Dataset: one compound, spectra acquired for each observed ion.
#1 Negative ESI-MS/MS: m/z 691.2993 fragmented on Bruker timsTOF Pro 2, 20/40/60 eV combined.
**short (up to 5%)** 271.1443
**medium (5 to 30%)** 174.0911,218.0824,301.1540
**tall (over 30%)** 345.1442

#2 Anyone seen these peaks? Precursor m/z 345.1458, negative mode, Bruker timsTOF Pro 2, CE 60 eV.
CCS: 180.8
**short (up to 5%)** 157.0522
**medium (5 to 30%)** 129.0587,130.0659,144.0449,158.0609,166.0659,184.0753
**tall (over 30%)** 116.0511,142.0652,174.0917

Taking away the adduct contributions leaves 346.1533 from 691.2993 as [2M-H]-, 346.1531 from 345.1458 as [M-H]-.
{"formula": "C18H22N2O5", "fragments": "from the [2M-H]- precursor, 345.1442 C18H21N2O5-, 301.1540 C17H21N2O3-, 174.0911 C11H12NO-", "smiles": "C1CN(C(=O)c2cn(CCOC)c3ccccc23)CC(CC(=O)O)O1"}
